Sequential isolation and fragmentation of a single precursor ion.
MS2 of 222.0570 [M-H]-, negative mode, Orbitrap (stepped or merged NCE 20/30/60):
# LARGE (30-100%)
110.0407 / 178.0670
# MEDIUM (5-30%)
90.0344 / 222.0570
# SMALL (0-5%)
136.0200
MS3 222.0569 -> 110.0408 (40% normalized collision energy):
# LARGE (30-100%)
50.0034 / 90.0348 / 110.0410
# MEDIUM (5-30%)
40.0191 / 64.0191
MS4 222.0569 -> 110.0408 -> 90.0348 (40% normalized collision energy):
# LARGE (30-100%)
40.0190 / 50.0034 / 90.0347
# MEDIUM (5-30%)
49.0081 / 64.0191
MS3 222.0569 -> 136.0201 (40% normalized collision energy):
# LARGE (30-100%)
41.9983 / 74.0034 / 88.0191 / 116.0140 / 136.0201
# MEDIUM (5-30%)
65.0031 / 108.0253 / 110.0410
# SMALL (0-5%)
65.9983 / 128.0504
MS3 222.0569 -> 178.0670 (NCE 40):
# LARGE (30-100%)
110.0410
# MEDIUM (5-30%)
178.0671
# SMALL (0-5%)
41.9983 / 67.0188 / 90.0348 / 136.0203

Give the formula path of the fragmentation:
C11H9FNO3- -(C5H4O3)-> C6H5FN- -(FH)-> C6H4N-
C11H9FNO3- -(C4H6O2)-> C7H3FNO-
C11H9FNO3- -(CO2)-> C10H9FNO-
Formula: C11H10FNO3
Smiles: C1CC1(C(=O)O)C(=O)Nc1cccc(F)c1
